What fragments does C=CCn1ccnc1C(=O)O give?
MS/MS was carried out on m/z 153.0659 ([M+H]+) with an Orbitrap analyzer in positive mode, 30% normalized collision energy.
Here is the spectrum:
41.038:141[C3H5+] 80.049:58 107.060:999[C6H7N2+] 113.034:27[C4H5N2O2+] 135.055:63[C7H7N2O+] 153.066:197[C7H9N2O2+]
